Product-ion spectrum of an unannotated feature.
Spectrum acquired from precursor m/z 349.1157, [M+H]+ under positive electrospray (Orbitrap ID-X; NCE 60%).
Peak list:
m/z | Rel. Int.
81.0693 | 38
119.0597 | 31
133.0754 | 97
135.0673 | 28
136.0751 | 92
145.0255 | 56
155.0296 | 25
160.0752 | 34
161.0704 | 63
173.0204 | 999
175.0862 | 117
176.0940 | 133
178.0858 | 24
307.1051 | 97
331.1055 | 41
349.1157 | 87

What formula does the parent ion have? C18H16F3N2O2+
State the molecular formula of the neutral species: C18H15F3N2O2
Tentative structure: CN1C(=O)CCc2cc(NC(=O)c3ccc(C(F)(F)F)cc3)ccc21
